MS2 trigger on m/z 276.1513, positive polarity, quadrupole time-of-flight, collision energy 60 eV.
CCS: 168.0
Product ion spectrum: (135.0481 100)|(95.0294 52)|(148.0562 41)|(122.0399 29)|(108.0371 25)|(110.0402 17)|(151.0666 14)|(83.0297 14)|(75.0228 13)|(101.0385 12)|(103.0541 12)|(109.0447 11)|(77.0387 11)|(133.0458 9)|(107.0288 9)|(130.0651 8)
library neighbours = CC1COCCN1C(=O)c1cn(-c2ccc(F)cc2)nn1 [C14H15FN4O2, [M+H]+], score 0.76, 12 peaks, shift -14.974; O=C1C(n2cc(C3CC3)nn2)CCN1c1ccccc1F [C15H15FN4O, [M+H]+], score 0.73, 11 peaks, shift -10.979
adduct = [M+H]+
formula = C15H18FN3O
diagnostic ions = 109.0447 = fluorobenzyl; 77.0387 = phenyl
groups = amide; benzene ring; pyrazole; aryl fluoride
smiles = c1cc(-n2nc(C)c(C(=O)NC(C)C)c2C)ccc1F
